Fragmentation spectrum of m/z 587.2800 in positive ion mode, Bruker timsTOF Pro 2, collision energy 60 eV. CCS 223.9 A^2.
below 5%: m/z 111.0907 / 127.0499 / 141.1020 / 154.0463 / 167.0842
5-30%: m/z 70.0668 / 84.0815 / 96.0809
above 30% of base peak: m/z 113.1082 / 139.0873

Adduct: [2M+H]+
Uncharged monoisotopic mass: 293.1351
Formula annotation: C12H18F3N3O2
State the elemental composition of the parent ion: C24H37F6N6O4+
Fragmentation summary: 113.1082 C6H13N2+; 96.0809 C6H10N+; 84.0815 C5H10N+
Annotated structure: FC(F)(F)CC(C)NC(=O)N1CCN(C2CC2)C(=O)C1
Known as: 4-cyclopropyl-3-oxo-N-(4,4,4-trifluorobutan-2-yl)piperazine-1-carboxamide
